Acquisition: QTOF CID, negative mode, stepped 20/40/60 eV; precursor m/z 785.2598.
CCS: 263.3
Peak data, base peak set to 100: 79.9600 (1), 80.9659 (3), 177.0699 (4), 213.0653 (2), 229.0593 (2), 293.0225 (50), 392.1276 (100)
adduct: [2M-H]-
neutral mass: 393.1334
formula: C16H22F3N3O3S
precursor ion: C32H43F6N6O6S2-
fragments: 177.0699 C6H13N2O2S-
smiles: CC1CCN(S(=O)(=O)NCCNC(=O)c2ccc(C(F)(F)F)cc2)CC1
name: N-(2-{[(4-methylpiperidin-1-yl)sulfonyl]amino}ethyl)-4-(trifluoromethyl)benzamide
